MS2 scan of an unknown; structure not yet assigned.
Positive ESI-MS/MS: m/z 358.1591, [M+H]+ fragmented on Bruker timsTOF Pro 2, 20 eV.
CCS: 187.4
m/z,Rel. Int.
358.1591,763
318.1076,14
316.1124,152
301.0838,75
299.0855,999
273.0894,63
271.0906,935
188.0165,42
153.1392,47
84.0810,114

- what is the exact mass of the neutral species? 357.1511
- What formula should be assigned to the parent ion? C19H24N3O2S+
- Peak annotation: 316.1124 C16H18N3O2S+; 299.0855 C16H15N2O2S+; 271.0906 C15H15N2OS+; 153.1392 C9H17N2+; 84.0810 C5H10N+
- Annotate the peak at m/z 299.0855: C16H15N2O2S+
- Losses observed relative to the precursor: C3H6 (propene) to 316.1124
- Candidate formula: C19H23N3O2S
- Double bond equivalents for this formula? 10
- What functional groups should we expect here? amide, lactam, benzene ring, piperazine, thiazole
- Any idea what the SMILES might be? c1ccccc1-c1csc(C(=O)N2CC(=O)N(C(C)C)C(C)(C)C2)n1
- What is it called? 6,6-dimethyl-4-(4-phenyl-1,3-thiazole-2-carbonyl)-1-(propan-2-yl)piperazin-2-one
